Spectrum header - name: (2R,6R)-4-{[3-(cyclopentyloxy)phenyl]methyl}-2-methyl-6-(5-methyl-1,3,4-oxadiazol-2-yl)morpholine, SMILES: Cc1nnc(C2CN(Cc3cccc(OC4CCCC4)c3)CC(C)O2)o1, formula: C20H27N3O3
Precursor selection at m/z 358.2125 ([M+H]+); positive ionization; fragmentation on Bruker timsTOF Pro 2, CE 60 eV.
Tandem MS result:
107.0499 100
79.0556 11
77.0400 29
